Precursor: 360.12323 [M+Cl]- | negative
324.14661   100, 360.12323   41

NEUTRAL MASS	325.1539
FORMULA	C17H19N5O2
PRECURSOR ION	C17H19ClN5O2-
FRAGMENTS	324.14661 C17H18N5O2-
GROUPS	amide, methoxy, benzene ring, imidazole
SMILES	COc1ccc(NC(=O)CCNc2cnc3cnccn23)c(C)c1
NAME	3-({IMIDAZO[1,2-A]PYRAZIN-3-YL}AMINO)-N-(4-METHOXY-2-METHYLPHENYL)PROPANAMIDE
INSTRUMENT	Orbitrap ID-X
COLLISION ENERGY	NCE 15%
